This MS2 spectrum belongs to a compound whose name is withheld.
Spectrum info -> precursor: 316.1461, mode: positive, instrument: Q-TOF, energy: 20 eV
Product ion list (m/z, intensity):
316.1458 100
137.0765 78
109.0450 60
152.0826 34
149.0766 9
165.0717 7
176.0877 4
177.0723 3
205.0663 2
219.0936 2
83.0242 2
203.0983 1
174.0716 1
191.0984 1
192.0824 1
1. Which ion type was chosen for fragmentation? [M+H]+
2. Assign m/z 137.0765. C9H10F+
3. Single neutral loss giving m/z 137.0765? C8H9N3O2
4. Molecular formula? C17H18FN3O2
5. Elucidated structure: CCCc1nc(-c2noc(C(C)Cc3cccc(F)c3)n2)co1
